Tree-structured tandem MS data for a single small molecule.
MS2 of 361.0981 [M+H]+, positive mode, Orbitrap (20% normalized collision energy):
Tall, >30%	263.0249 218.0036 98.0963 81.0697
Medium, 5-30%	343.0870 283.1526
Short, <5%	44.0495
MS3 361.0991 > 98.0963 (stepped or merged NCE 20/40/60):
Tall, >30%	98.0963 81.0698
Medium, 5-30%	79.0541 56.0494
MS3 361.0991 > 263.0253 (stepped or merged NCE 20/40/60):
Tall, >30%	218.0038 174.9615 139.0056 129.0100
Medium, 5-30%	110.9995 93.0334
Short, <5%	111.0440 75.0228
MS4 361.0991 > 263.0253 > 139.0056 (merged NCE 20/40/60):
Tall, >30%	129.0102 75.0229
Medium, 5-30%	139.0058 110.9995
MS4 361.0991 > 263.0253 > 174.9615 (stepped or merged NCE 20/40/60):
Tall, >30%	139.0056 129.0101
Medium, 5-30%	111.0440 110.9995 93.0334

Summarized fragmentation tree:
C15H22ClN2O4S+ -(C9H10ClNO4S)-> C6H12N+
C15H22ClN2O4S+ -(C6H10O)-> C9H12ClN2O3S+ -(C3H8N2O)-> C6H4ClO2S+
Question: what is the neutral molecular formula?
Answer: C15H21ClN2O4S
Question: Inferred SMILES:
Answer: CC(NS(=O)(=O)c1ccc(Cl)cc1)C(=O)NCC1(O)CCCC1
